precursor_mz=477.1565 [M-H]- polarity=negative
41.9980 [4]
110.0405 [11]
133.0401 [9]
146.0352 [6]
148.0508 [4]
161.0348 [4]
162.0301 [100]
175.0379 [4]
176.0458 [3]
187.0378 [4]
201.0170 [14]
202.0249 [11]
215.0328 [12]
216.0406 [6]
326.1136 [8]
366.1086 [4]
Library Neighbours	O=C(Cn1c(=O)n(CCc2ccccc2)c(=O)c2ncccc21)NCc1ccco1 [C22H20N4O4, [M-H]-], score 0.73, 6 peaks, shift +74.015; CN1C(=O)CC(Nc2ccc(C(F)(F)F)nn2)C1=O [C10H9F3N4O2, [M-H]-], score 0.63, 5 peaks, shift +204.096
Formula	C25H23FN4O5
Groups	amide, methoxy, benzene ring, pyridine, pyrimidine, aryl fluoride
Smiles	C(Cc1ccc(OC)c(OC)c1)n1c(=O)c2ncccc2n(CC(=O)Nc2ccc(F)cc2)c1=O
Instrument	Orbitrap ID-X
Collision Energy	NCE 60%
